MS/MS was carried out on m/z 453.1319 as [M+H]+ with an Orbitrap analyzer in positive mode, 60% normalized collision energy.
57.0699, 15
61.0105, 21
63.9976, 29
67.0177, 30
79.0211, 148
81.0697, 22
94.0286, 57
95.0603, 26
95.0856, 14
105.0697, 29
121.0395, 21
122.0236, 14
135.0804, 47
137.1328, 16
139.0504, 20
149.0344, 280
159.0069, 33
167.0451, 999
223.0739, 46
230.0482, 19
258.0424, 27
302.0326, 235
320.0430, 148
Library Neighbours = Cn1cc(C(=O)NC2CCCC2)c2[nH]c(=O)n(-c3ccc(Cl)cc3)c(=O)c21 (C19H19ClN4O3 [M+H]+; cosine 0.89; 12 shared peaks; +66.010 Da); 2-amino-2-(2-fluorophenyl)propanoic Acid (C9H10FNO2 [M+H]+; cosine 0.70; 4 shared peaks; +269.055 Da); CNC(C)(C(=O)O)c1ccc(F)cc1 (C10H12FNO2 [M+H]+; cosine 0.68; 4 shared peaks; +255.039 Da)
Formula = C23H21ClN4O4
Fragments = 302.0326 C14H9ClN3O3+, 149.0344 C7H5N2O2+, 135.0804 C9H11O+
Smiles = COc1ccccc1CCNC(=O)c1cn(C)c2c(=O)n(-c3ccc(Cl)cc3)c(=O)[nH]c12
